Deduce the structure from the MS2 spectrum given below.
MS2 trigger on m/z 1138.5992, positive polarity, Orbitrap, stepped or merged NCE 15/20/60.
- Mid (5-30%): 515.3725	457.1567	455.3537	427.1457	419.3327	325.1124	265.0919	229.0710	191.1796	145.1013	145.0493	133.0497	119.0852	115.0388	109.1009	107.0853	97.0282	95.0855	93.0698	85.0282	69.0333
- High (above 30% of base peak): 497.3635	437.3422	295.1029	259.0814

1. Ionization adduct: [M+NH4]+
2. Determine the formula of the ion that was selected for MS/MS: C54H92NO24+
3. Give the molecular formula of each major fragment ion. 497.3635 C32H49O4+, 295.1029 C11H19O9+, 265.0919 C10H17O8+, 259.0814 C11H15O7+, 97.0282 C5H5O2+
4. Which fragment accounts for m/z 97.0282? C5H5O2+
5. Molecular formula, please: C54H88O24
6. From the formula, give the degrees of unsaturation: 11
7. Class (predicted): Prenol lipids / Triterpenoids
8. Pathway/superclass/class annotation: Terpenoids > Triterpenoids > Oleanane triterpenoids
9. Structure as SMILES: CC(=O)OC1CC(C)(C)CC2C13C(O)CC1(C)C4(C)CCC5C(C)(C)C(OC6OCC(OC7OC(CO)C(O)C(O)C7OC7OCC(O)C(O)C7O)C(O)C6OC6OC(CO)C(O)C(O)C6O)CCC5(C)C4CCC21OC3O
